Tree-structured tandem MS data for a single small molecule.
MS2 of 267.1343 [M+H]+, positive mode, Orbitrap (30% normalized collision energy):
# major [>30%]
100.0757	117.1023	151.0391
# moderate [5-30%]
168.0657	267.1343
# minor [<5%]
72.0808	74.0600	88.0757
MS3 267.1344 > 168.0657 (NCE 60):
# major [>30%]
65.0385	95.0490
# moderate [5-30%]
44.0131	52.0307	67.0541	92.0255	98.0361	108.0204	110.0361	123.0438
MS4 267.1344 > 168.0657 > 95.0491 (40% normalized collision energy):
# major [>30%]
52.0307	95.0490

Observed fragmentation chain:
C13H19N2O4+ -(C5H9NO)-> C8H10NO3+ -(C2H3NO2)-> C6H7O+
Which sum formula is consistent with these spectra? C13H18N2O4
SMILES: COc1ccc(O)c(C(=O)NCC2CNCCO2)c1
